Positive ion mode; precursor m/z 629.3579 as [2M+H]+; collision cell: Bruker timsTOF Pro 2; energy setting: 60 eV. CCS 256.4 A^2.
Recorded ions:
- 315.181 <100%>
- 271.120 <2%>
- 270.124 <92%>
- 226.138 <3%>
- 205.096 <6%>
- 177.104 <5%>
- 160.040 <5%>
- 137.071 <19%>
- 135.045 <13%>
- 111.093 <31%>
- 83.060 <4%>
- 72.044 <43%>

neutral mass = 314.1743
formula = C17H22N4O2
rdbe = 9
smiles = C(=O)(Nc1ccc(C(=O)N(C)C)c(C)c1)c1cc(CC)nn1C
name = N-[4-(dimethylcarbamoyl)-3-methylphenyl]-3-ethyl-1-methyl-1H-pyrazole-5-carboxamide
